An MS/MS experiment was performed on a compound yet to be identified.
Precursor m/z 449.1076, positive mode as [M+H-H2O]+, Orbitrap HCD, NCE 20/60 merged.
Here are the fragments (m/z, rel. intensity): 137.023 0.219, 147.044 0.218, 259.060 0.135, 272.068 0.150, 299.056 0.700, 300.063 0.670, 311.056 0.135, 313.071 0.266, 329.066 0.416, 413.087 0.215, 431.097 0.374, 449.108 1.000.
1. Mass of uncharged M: 466.1111
2. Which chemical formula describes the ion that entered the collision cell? C21H21O11+
3. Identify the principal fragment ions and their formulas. 431.097 C21H19O10+; 413.087 C21H17O9+; 329.066 C17H13O7+; 313.071 C17H13O6+; 300.063 C16H12O6+; 299.056 C16H11O6+; 147.044 C9H7O2+; 137.023 C7H5O3+
4. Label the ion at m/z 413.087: C21H17O9+
5. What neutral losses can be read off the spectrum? H2O (water) to 431.097; H4O2 (two waters) to 413.087
6. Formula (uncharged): C21H22O12
7. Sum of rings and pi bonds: 11
8. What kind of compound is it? Phenylpropanoids and polyketides > Tannins > Hydrolyzable tannins
9. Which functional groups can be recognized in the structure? carboxylic acid; ester; phenol; alcohol; methoxy; glycoside; benzene ring
10. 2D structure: COc1cc(C(=O)O)ccc1OC1OC(COC(=O)c2ccc(O)c(O)c2)C(O)C(O)C1O
